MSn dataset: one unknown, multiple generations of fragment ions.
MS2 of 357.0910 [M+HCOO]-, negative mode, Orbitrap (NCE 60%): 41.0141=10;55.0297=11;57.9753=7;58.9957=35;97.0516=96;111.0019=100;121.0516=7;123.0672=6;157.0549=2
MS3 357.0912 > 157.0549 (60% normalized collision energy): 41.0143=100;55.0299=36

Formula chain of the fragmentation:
C11H17N8O2S2- -(C6H8N4O2S)-> C5H9N4S-
Molecular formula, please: C10H16N8S2
Chemical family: Organoheterocyclic compounds > Azoles > Thiazoles
Structure, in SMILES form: CN=C(NC#N)NCCSCc1csc(N=C(N)N)n1
Which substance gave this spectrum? Tiotidine
